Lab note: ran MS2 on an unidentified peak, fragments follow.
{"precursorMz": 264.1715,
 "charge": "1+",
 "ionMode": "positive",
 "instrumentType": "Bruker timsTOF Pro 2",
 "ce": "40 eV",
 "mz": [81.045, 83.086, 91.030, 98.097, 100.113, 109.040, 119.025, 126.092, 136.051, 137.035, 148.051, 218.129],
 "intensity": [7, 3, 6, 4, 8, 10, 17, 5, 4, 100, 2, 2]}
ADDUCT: [M+H]+
NEUTRAL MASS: 263.1634
FORMULA: C14H21N3O2
SMILES: CCOc1ncccc1NC(=O)N1CCCCCC1
